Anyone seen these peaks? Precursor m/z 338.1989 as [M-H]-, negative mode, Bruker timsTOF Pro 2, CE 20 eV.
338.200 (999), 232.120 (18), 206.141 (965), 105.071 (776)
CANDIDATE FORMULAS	C11H27ClFN9 (-0.1 ppm), C19H25N5O (+0.8 ppm), C14H25F4N5 (+4.6 ppm); 22 CHNOPSFCl formulas within 10 ppm
FORMULA	C19H25N5O
RDBE	10
SMILES	Cc1nnc(C2CN(C)CC23CN(C(=O)Cc2ccccc2C)C3)[nH]1
